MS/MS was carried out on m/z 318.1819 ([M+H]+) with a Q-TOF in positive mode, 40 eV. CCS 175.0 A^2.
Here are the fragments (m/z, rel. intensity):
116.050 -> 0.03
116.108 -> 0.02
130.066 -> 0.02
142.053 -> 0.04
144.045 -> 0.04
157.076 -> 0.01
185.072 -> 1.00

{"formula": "C17H23N3O3", "groups": "amide, alcohol, benzene ring, pyrazole", "smiles": "c1ccccc1-c1nn(C)cc1C(=O)N(C)CC(C)(CO)CO"}
